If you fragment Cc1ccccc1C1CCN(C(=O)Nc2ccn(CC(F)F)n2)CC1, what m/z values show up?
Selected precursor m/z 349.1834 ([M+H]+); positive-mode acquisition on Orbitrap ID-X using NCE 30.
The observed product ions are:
s (above 30% of base peak) at m/z 176.1435, 174.0476.
m (5-30%) at m/z 84.0807, 349.1836.
w (below 5%) at m/z 202.1230, 160.1122, 159.1170.
